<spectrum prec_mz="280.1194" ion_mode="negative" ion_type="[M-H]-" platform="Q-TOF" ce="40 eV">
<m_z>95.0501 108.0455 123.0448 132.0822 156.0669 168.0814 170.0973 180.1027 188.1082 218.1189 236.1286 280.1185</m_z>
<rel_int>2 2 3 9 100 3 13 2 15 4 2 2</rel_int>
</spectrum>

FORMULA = C14H19NO5
GROUPS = carboxylic acid, amide, pyrrolidine
SMILES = O=C(O)C1CC2OCCC2N1C(=O)C1CC2CCC1O2
